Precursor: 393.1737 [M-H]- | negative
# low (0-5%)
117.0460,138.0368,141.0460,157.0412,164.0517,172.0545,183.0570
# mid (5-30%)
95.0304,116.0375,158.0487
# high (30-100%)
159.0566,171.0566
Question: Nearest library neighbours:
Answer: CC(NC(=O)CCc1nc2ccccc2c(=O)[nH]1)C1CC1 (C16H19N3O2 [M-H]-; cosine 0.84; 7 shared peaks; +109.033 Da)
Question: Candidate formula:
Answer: C22H23FN4O2
Question: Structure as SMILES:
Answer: O=C(c1ccc(F)cc1)N1CCCN(CCc2nc3ccccc3c(=O)[nH]2)CC1
Question: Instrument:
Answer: Bruker timsTOF Pro 2
Question: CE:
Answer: 60 eV
Question: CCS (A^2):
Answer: 202.3
